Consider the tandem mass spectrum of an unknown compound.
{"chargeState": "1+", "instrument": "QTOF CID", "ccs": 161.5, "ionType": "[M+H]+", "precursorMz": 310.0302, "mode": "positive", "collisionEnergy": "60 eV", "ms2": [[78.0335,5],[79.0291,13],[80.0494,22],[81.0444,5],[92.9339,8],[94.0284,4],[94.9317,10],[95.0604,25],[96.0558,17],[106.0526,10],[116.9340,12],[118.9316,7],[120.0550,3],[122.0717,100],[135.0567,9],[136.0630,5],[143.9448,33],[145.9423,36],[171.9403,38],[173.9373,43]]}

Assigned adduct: [M+H]+. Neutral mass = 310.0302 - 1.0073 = 309.0229 Da.
The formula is C11H12BrN5O (+1.3 ppm, RDBE 8).
Major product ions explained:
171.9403 C5H3BrNO+, loss of C6H10N4
143.9448 C4H3BrN+, loss of C7H10N4O
135.0567 C7H7N2O+, loss of C4H6BrN3
122.0717 C6H8N3+, loss of C5H5BrN2O
106.0526 C6H6N2+, loss of C5H7BrN3O
96.0558 C4H6N3+, loss of C7H7BrN2O
95.0604 C5H7N2+, loss of C6H6BrN3O
81.0444 C4H5N2+, loss of C7H8BrN3O
79.0291 C4H3N2+, loss of C7H10BrN3O
Substructure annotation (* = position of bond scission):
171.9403 *C(=O)c1cc(Br)c[nH]1
143.9448 *c1cc(Br)c[nH]1
135.0567 *CCNC(=O)c1cc(*)c[nH]1
122.0717 *CCNc1ncccn1
Final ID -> O=C(NCCNc1ncccn1)c1cc(Br)c[nH]1 | C11H12BrN5O
